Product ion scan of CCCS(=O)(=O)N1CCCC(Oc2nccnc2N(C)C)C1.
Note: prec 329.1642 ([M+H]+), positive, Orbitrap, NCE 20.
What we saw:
84.0806 11 C5H10N+
136.0425 11 C4H10NO2S+
140.0816 19 C6H10N3O+
148.0424 3 C5H10NO2S+
190.0894 91 C8H16NO2S+
329.1638 100 C14H25N4O3S+
